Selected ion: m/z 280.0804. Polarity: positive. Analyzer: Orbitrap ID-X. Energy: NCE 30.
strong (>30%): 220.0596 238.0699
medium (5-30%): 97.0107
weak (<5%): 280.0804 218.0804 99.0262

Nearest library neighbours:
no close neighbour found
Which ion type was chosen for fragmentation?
[M+H-H2O]+
Exact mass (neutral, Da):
297.0842
Empirical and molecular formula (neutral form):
C12H16BNO5S
Resolved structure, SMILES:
O=C(O)CC1CCC(NC(=O)Cc2cccs2)B(O)O1
Molecule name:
Vaborbactam
